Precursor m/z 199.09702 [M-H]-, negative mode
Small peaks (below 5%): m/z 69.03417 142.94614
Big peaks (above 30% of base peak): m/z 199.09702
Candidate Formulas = C10H16O4 (-2.8 ppm), C11H17FS (+4.0 ppm)
Formula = C10H16O4
Smiles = O=C(O)C1CCOC2(CCOCC2)C1
Instrument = Orbitrap ID-X
Collision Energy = 20% (normalized)
